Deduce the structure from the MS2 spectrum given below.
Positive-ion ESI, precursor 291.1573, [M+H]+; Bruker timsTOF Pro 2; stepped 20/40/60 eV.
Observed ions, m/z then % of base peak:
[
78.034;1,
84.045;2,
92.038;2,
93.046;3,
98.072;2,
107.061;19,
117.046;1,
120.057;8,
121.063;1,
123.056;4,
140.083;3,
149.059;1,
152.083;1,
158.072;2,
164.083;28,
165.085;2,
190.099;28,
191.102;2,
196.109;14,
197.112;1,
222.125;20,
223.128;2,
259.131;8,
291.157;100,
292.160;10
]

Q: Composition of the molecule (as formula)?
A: C13H18N6O2
Q: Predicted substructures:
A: methoxy, pyrrolidine, pyrimidine
Q: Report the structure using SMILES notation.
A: COc1cc(C)nc(N2CC(OC)CC2c2ncn[nH]2)n1
